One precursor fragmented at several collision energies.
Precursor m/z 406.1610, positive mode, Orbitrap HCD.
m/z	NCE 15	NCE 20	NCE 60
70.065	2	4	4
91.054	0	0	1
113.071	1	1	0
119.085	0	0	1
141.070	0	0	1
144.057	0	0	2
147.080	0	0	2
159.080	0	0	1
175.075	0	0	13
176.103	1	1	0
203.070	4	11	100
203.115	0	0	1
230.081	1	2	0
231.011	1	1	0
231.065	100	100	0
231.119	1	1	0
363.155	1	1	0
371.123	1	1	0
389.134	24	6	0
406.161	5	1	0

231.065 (C13H11O4+) dominates at low energy and 203.070 (C12H11O3+) at high energy.
adduct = [M+H]+
fragments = 389.134 C19H21N2O7+; 231.065 C13H11O4+; 203.070 C12H11O3+; 175.075 C11H11O2+
formula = C19H23N3O7
smiles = OC(=O)C(CCCNC(N)=O)NC(=O)Cc1c(C)c2c(O)cc(C)cc2oc1=O
name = EiM07-28518
